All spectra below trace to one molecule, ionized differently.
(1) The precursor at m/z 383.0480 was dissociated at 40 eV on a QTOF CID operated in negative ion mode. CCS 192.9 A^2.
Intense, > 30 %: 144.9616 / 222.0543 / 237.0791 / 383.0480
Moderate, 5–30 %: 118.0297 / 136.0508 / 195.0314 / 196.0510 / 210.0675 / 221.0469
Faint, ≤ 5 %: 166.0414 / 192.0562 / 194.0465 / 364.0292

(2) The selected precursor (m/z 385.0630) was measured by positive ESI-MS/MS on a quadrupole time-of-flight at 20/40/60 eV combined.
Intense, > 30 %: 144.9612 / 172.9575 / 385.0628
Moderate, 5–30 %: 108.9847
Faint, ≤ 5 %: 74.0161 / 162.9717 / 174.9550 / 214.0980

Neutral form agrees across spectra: 384.0553 from 383.0480 as [M-H]-; 384.0557 from 385.0630 as [M+H]+.
Q: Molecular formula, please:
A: C19H14Cl2N4O
Q: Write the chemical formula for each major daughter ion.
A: from the [M-H]- precursor, 237.0791 C13H9N4O-; 222.0543 C12H6N4O-; 210.0675 C12H8N3O-; 144.9616 C6H3Cl2-; 118.0297 C7H4NO-
Q: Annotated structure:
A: Cc1c(C)nn(-c2ccc(C#N)cc2)c1NC(=O)c1cc(Cl)cc(Cl)c1
